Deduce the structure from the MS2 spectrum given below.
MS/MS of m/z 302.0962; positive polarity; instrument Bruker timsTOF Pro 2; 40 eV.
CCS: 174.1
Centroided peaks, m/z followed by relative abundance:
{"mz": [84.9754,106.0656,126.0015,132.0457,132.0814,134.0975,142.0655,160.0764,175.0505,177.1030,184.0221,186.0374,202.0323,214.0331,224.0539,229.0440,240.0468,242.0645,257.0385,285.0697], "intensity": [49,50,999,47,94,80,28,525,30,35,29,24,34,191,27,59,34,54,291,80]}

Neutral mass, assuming [M+H]+: 302.0962 - 1.0073 = 301.0889 Da.
Note: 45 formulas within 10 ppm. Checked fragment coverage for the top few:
C15H15N3O2S +1.4 ppm, 99%
C10H16ClN7S +4.3 ppm, 93%
C8H12FN9OS +6.5 ppm, 97%
Coverage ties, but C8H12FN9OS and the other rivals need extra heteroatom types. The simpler C15H15N3O2S is right (+1.4 ppm; RDBE 10).
Fragment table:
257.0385 C13H9N2O2S+, loss of C2H7N
214.0331 C12H8NOS+, loss of C3H8N2O
160.0764 C10H10NO+, loss of C5H6N2OS
132.0814 C9H10N+, loss of C6H6N2O2S
126.0015 C5H4NOS+, loss of C10H12N2O
Possible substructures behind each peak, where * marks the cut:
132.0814 *c1ccc2c(c1)CCCN2*
126.0015 *C(=O)c1csnc1C
Match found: C15H15N3O2S / Cc1nscc1C(=O)N1CCCc2cc(C(N)=O)ccc21
